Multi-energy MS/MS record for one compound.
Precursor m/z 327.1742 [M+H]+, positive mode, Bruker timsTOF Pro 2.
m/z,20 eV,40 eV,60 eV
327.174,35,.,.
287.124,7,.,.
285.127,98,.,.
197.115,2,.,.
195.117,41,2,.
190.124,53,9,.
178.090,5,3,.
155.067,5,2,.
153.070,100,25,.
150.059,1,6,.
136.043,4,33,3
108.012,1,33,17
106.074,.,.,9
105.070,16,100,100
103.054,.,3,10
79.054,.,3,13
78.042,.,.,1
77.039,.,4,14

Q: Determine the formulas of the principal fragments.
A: 285.127 C13H21N2O3S+; 190.124 C12H16NO+; 136.043 C4H10NO2S+; 108.012 C2H6NO2S+; 105.070 C8H9+; 79.054 C6H7+; 77.039 C6H5+
Q: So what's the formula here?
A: C16H26N2O3S
Q: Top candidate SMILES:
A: Cc1ccccc1CC(=O)NCCCN(C(C)C)S(C)(=O)=O
Q: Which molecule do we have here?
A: 2-(2-methylphenyl)-N-{3-[N-(propan-2-yl)methanesulfonamido]propyl}acetamide
